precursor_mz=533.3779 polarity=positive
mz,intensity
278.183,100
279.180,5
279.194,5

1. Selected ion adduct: [2M+Na]+
2. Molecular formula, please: C13H25N3O2
3. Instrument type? Bruker timsTOF Pro 2
4. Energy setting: stepped 20/40/60 eV
5. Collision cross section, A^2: 241.0
